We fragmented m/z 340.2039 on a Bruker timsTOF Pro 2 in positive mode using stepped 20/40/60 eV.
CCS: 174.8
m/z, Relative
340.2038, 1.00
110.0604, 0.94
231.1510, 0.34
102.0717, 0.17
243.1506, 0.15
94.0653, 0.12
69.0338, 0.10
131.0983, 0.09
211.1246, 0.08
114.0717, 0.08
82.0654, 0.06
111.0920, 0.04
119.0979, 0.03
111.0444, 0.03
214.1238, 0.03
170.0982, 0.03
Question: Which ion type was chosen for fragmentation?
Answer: [M+H]+
Question: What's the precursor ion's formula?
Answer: C17H27FN3O3+
Question: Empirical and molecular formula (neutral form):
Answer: C17H26FN3O3
Question: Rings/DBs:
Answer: 6
Question: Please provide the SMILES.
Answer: Cc1nc(CN2CC(F)CC2CNC(=O)C2CCOC2C)oc1C
